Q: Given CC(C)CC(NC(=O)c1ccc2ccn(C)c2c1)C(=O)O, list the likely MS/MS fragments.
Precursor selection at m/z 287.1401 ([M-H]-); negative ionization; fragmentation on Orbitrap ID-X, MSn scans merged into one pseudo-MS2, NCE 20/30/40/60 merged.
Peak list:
82.0658,5 (C5H8N-)
130.0657,13 (C9H8N-)
243.1491,100 (C15H19N2O-)
287.1381,50 (C16H19N2O3-)
